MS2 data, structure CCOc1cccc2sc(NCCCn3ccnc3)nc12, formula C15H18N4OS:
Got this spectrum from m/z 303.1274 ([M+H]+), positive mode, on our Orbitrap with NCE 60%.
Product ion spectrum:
big peaks (> 30 %): m/z 179.027 [C8H7N2OS+] / 207.059 [C10H11N2OS+] / 206.051 [C10H10N2OS+] / 191.027 [C9H7N2OS+]
mid-size peaks (5–30 %): m/z 205.043 [C10H9N2OS+] / 235.090 [C12H15N2OS+] / 152.016 [C7H6NOS+] / 189.024 [C10H7NOS+]
